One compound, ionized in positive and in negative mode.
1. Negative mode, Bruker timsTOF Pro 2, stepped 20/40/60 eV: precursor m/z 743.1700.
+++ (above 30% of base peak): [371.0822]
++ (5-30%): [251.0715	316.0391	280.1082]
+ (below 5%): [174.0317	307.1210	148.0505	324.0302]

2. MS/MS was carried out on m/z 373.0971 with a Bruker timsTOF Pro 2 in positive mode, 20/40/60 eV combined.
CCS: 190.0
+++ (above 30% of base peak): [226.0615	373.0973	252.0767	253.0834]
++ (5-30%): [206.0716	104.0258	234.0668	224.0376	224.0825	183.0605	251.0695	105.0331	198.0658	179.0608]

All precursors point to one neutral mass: 372.0886 from 743.1700 as [2M-H]-; 372.0898 from 373.0971 as [M+H]+.
1. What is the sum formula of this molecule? C17H16N4O4S
2. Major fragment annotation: from the [2M-H]- precursor, 371.0822 C17H15N4O4S-; 174.0317 C8H4N3O2-
3. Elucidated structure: O=C(Nc1ccc2[nH]c(=O)[nH]c2c1)c1cccc(S(=O)(=O)NC2CC2)c1
4. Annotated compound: 3-(cyclopropylsulfamoyl)-N-(2-oxo-2,3-dihydro-1H-1,3-benzodiazol-5-yl)benzamide
